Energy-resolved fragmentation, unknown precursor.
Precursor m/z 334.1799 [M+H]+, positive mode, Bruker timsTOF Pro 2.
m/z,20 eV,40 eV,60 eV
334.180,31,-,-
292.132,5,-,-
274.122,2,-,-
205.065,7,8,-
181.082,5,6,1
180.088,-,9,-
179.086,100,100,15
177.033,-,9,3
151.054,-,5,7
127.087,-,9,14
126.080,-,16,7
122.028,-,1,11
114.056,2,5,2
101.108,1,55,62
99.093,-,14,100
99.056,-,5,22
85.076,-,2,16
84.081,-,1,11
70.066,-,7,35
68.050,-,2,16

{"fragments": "127.087 C6H11N2O+, 126.080 C6H10N2O+, 122.028 C3H8NO2S+, 101.108 C5H13N2+, 99.093 C5H11N2+, 99.056 C4H7N2O+, 85.076 C4H9N2+, 84.081 C5H10N+", "formula": "C14H27N3O4S", "smiles": "CC(C)OC1CC(NC(=O)N2CCCN(S(C)(=O)=O)CC2)C1"}
